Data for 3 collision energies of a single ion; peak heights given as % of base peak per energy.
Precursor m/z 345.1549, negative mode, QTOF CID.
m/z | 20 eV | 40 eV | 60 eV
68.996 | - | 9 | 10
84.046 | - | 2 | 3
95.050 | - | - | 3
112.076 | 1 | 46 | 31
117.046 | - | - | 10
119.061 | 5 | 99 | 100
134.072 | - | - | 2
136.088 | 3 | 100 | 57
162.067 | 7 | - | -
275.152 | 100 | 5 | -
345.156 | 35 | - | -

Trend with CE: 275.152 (C14H19N4O2-) dominant early, 119.061 (C7H7N2-) dominant late.
Adduct: [M-H]-
Fragments: 275.152 C14H19N4O2-, 136.088 C7H10N3-, 119.061 C7H7N2-, 112.076 C6H10NO-, 68.996 CF3-
Formula: C15H21F3N4O2
Name: 4-hydroxy-N-(4,5,6,7-tetrahydro-1H-indazol-7-yl)-4-(trifluoromethyl)azepane-1-carboxamide
Smiles: N(C(=O)N1CCCC(O)(C(F)(F)F)CC1)C1CCCc2cn[nH]c21
